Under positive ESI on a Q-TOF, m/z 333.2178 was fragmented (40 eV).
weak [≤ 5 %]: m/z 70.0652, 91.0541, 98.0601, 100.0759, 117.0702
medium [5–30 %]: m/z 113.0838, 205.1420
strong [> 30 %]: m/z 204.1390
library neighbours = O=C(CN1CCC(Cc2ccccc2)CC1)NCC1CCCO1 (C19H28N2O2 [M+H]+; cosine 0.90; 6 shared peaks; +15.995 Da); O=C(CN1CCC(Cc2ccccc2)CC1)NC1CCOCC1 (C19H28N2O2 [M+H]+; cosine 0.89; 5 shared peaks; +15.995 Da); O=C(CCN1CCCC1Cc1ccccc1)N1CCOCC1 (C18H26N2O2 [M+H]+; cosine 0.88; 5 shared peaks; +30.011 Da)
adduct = [M+H]+
formula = C19H28N2O3
fragments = 204.1390 C13H18NO+, 117.0702 C9H9+, 113.0838 C6H11NO+
diagnostic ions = 100.0759 = methylene-morpholinium; 91.0541 = benzyl/tropylium
smiles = CC(C(=O)NCC1CCCO1)N1CCOC(Cc2ccccc2)C1
name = 2-(2-benzylmorpholin-4-yl)-N-[(oxolan-2-yl)methyl]propanamide
